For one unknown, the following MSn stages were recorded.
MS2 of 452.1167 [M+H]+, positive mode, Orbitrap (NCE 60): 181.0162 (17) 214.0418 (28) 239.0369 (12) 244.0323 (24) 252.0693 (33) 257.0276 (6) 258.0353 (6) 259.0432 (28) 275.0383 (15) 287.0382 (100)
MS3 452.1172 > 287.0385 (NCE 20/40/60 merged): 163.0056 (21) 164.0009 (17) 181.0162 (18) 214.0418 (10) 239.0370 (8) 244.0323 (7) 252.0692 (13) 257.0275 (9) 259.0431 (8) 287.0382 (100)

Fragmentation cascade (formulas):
C24H20ClFN3O3+ -(C9H11NO2)-> C15H9ClFN2O+
Composition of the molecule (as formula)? C24H19ClFN3O3
What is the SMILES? CCOc1ccccc1NC(=O)Cn1c(=O)nc(-c2ccccc2F)c2cc(Cl)ccc21
